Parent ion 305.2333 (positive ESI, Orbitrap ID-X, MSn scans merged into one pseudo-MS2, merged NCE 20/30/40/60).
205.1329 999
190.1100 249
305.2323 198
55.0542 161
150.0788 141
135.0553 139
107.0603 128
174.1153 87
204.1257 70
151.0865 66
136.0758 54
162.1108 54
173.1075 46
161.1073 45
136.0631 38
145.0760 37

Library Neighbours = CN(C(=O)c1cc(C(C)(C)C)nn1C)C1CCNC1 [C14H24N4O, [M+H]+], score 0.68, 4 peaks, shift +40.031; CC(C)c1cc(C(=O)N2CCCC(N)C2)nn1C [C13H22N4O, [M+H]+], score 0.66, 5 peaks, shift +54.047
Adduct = [M+H]+
Neutral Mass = 304.2263
Candidate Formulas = C17H36S2 (+0.6 ppm), C17H28N4O (-0.9 ppm), C16H32O5 (+3.4 ppm), C10H25FN10 (+4.1 ppm), C14H29FN4O2 (-4.7 ppm)
Formula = C17H28N4O
Precursor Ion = C17H29N4O+
Fragments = 205.1329 C12H17N2O+; 204.1257 C12H16N2O+; 190.1100 C11H14N2O+; 174.1153 C11H14N2+; 150.0788 C8H10N2O+; 135.0553 C7H7N2O+; 107.0603 C6H7N2+; 55.0542 C4H7+
Smiles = c1(N2CCC(N3CCN(C)CC3)CC2)ccc(N)c(OC)c1
